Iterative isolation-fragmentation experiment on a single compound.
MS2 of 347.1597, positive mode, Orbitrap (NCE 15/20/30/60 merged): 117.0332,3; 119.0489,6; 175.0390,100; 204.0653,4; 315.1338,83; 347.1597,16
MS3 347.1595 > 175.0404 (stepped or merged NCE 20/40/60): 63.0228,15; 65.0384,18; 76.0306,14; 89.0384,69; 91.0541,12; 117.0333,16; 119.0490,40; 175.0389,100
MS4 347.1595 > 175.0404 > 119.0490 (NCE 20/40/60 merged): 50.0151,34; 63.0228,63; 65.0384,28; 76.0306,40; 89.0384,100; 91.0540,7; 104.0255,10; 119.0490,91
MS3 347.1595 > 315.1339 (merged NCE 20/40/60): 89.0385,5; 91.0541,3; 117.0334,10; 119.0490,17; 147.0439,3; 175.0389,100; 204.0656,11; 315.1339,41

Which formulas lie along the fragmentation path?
C18H23N2O5+ -(C5H18NO5)-> C13H5N+
C18H23N2O5+ -(CH4O)-> C17H19N2O4+
Adduct	[M+H]+
Formula	C18H22N2O5
Smiles	COC(=O)N1CCC(CNC(=O)c2cc3cccc(OC)c3o2)CC1
